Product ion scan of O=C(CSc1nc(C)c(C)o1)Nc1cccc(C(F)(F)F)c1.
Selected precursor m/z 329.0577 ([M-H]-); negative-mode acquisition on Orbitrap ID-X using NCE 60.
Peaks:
+++ [>30%]	57.975 [CNS-] 128.017 [C5H6NOS-] 160.037 [C7H5F3N-] 185.032 186.053 [C9H7F3N-]
++ [5-30%]	94.029 [C5H4NO-] 96.045 [C5H6NO-] 126.034 146.040 255.074
+ [<5%]	54.034 [C3H4N-] 200.032
